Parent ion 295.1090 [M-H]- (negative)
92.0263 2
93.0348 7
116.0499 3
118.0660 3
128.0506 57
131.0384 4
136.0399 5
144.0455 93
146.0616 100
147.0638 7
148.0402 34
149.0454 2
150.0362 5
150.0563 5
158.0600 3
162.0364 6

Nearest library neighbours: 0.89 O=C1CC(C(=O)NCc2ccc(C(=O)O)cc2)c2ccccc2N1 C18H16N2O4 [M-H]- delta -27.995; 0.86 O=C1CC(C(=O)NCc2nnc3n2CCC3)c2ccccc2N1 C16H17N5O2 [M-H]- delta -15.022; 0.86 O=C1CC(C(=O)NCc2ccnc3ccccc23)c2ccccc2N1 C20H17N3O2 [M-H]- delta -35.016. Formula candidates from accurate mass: C17H16N2O3 (+0.6 ppm), C9H17F5N2O3 (+1.2 ppm), C10H13FN8O2 (+5.8 ppm), C11H21ClN2O5 (+8.0 ppm), C12H22FO5P (-8.8 ppm); 35 CHNOPSFCl formulas within 10 ppm. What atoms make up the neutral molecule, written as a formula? C17H16N2O3. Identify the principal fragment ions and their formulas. 150.0563 C8H8NO2-, 148.0402 C8H6NO2-, 146.0616 C9H8NO-, 144.0455 C9H6NO-, 136.0399 C7H6NO2-, 131.0384 C8H5NO-, 128.0506 C9H6N-, 93.0348 C6H5O-. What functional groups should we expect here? amide, lactam, phenol, benzene ring. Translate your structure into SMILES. c12ccccc1NC(=O)CC2CNC(=O)c1cccc(O)c1. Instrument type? Bruker timsTOF Pro 2. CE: 40 eV. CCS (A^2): 166.7.
